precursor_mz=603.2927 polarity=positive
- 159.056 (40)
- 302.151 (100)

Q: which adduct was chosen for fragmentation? [2M+H]+
Neutral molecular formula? C16H19N3O3
Assign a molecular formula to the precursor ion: C32H39N6O6+
Sum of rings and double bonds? 9
Name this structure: (1-ethyl-5-oxopyrrolidin-3-yl)methyl 1-methyl-1H-1,3-benzodiazole-5-carboxylate
Structure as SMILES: CCN1CC(COC(=O)c2ccc3c(c2)ncn3C)CC1=O
Instrument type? Bruker timsTOF Pro 2
Collision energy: 40 eV
CCS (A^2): 241.4
